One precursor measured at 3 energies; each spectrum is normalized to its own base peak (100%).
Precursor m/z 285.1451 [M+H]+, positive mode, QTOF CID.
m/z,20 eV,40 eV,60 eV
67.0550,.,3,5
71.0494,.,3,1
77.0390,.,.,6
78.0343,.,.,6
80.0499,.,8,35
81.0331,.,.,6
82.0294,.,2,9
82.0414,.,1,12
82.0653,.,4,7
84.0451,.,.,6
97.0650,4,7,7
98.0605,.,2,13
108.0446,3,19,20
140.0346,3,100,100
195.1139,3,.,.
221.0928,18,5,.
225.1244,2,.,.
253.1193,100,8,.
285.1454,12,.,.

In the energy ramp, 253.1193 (C12H17N2O4+) starts as the base peak and 140.0346 (C6H6NO3+) ends as it.
{"fragments": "253.1193 C12H17N2O4+, 221.0928 C11H13N2O3+, 140.0346 C6H6NO3+, 108.0446 C6H6NO+, 98.0605 C5H8NO+, 82.0414 C5H6O+, 80.0499 C5H6N+", "formula": "C13H20N2O5", "smiles": "COCc1cc(C(=O)N2CC(OC)CC2COC)no1"}
